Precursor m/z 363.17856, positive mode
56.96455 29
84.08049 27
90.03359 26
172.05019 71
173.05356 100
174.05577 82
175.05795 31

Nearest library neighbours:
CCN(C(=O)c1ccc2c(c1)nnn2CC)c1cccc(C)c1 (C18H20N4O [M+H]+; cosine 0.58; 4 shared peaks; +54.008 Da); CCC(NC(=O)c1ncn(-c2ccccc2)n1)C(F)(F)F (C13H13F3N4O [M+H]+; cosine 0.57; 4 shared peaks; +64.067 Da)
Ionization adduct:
[M+Na]+
Elemental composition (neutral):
C19H24N4O2
Precursor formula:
C19H24N4NaO2+
What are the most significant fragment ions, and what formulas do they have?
174.05577 C10H8NO2+; 172.05019 C9H6N3O+; 90.03359 C6H4N+; 84.08049 C5H10N+
Enter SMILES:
O=C(NC1CCOC2(CCCCC2)C1)c1cccnc1-n1cccn1
Instrument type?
Orbitrap ID-X
CE:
60% (normalized)
